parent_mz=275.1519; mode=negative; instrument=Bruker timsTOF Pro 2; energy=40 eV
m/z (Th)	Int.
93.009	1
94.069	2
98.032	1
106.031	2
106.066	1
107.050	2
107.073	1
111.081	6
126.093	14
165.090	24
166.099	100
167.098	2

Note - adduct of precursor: [M-H]-
What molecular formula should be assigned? C14H20N4O2
Propose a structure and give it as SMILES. Cc1noc(C)c1CNc1nnc(CC2CCCC2)o1
